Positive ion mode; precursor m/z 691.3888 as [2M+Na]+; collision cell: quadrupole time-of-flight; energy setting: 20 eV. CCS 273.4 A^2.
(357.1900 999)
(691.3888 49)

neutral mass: 334.2005
formula: C17H26N4O3
precursor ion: C34H52N8NaO6+
fragments: 357.1900 C17H26N4NaO3+
